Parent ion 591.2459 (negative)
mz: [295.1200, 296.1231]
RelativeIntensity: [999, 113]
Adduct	[2M-H]-
Neutral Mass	296.1273
Formula	C16H16N4O2
Instrument	Bruker timsTOF Pro 2
Collision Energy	20 eV
Ccs	238.5
